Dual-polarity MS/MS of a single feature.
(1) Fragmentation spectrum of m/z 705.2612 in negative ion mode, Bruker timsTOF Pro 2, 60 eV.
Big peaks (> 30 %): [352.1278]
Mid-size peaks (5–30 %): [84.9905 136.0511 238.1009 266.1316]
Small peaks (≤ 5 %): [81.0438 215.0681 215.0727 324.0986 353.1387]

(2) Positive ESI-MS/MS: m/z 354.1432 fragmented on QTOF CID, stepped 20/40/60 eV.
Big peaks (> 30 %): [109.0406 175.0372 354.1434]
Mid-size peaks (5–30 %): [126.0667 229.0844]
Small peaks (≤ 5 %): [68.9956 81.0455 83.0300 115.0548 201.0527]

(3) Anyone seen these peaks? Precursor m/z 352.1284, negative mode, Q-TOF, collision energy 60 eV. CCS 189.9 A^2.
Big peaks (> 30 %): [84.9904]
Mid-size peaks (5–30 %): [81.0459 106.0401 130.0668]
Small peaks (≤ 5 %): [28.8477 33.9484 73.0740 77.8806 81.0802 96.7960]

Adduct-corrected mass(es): 353.1342 from 705.2612 as [2M-H]-; 353.1359 from 354.1432 as [M+H]+; 353.1357 from 352.1284 as [M-H]-.
{"formula": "C17H18F3N3O2", "fragments": "from the [2M-H]- precursor, 352.1278 C17H17F3N3O2-; 136.0511 C6H6N3O-; 84.9905 CF3O-", "smiles": "Cc1c[nH]nc1C(=O)NCC1(c2cccc(OC(F)(F)F)c2)CCC1", "name": "4-methyl-N-({1-[3-(trifluoromethoxy)phenyl]cyclobutyl}methyl)-1H-pyrazole-3-carboxamide"}
